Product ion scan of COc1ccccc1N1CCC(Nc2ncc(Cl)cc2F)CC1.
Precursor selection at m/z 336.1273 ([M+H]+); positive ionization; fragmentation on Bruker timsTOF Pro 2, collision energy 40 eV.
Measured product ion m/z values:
<mz>106.0655 120.0446 121.0526 130.0655 131.0724 133.0524 134.0601 135.0680 136.0760 146.0607 147.0679 148.0759 159.1046 160.0760 162.0917 174.0919 175.0988 185.0278 188.1077 190.1229</mz>
<relInt>2 14 34 10 6 12 21 14 96 4 10 13 4 8 59 31 18 3 3 100</relInt>
<ion>"C7H8N+" "C7H6NO+" "" "C9H8N+" "C9H9N+" "" "C8H8NO+" "" "C8H10NO+" "C9H8NO+" "" "C9H10NO+" "C11H13N+" "C10H10NO+" "C10H12NO+" "C11H12NO+" "" "C8H7ClFN2+" "C12H14NO+" "C12H16NO+"</ion>
